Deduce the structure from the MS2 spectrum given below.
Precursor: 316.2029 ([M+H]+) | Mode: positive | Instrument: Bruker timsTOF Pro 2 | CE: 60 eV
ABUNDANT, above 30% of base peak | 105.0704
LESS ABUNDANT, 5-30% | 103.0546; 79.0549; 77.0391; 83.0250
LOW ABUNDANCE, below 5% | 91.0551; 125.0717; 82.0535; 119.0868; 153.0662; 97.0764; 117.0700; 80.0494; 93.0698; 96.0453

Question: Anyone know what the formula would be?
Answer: C18H25N3O2
Question: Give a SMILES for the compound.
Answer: Cc1noc(CCCC(=O)NCC(C)(C)c2ccccc2C)n1
